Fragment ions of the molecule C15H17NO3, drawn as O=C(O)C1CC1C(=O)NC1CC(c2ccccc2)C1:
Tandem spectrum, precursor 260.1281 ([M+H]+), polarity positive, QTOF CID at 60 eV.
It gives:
# > 30 %
91.0569; 128.0625
# 5–30 %
103.0548; 115.0552
CCS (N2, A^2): 238.2
